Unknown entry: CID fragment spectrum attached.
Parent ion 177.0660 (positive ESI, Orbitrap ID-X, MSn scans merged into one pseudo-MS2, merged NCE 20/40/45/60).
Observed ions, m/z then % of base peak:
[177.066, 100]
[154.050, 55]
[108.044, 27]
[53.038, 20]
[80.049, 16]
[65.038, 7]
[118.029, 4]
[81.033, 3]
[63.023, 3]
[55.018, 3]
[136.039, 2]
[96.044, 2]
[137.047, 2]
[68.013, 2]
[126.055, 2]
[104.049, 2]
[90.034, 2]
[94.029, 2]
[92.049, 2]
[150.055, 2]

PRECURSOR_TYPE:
[M+H]+
Formula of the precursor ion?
C9H9N2O2+
Which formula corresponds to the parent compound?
C9H8N2O2
Can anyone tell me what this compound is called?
3-methylimidazo[1,5-a]pyridine-6-carboxylic acid
Structure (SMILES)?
Cc1ncc2ccc(C(=O)O)cn12
